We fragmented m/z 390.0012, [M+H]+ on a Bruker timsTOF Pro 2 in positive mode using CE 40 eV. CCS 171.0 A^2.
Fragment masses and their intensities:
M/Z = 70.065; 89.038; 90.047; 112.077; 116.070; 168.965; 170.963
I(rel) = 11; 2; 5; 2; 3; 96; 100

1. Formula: C14H16BrNO5S
2. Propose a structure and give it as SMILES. O=C(O)C1CCCN1C(=O)CS(=O)(=O)Cc1ccc(Br)cc1
